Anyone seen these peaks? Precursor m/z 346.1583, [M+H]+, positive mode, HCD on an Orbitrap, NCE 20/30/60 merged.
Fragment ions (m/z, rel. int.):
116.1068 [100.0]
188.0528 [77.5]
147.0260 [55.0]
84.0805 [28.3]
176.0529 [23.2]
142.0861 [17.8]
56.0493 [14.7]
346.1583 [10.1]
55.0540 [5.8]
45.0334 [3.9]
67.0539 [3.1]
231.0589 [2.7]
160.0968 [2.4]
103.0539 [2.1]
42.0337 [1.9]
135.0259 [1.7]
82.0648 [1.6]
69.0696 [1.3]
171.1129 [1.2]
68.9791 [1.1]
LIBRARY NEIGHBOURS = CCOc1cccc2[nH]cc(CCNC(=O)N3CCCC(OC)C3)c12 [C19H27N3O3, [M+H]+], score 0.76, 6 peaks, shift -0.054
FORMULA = C18H23N3O2S
FRAGMENTS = 188.0528 C11H10NS+, 116.1068 C6H14NO+, 84.0805 C5H10N+
RDBE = 9
GROUPS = methoxy; urea; benzene ring; pyrrolidine; thiazole
SMILES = COCC1CCN(C(=O)NCc2ccc(-c3csc(C)n3)cc2)C1
